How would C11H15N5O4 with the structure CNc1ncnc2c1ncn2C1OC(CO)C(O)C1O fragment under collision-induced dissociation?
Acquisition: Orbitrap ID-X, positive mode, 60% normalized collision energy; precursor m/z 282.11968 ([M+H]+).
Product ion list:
Product m/z: 150.07751 123.06649 94.03981 57.03334
abundance: 999 32 55 26
annotation: [C6H8N5+] - - [C3H5O+]
